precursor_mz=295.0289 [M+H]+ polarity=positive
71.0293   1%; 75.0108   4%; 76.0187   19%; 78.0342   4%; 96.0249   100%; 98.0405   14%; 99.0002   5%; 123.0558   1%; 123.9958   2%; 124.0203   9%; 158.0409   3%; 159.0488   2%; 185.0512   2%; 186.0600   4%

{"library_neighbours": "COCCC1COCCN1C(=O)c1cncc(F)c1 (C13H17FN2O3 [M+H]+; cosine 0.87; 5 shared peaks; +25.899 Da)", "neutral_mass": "294.0207", "candidate_formulas": "C7H12F2O8S (-1.6 ppm), C13H8ClFN2O3 (+3.0 ppm), C11H4F6N2O (-3.9 ppm), C11H8Cl2N6 (+9.8 ppm); 72 CHNOPSFCl formulas within 10 ppm", "formula": "C13H8ClFN2O3", "rdbe": "10", "smiles": "O=C(O)c1cc(Cl)cc(NC(=O)c2cncc(F)c2)c1", "instrument": "Bruker timsTOF Pro 2", "collision_energy": "60 eV", "ccs": "170.1"}
